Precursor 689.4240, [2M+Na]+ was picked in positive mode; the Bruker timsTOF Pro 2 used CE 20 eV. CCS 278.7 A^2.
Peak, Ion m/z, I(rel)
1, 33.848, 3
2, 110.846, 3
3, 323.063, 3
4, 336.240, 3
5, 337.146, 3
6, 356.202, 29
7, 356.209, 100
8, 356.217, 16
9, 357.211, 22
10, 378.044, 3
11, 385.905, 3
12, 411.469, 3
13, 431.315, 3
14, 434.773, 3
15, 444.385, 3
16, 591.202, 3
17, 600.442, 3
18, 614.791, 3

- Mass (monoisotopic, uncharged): 333.2165
- Suggest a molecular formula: C17H27N5O2
- Determine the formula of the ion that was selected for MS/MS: C34H54N10NaO4+
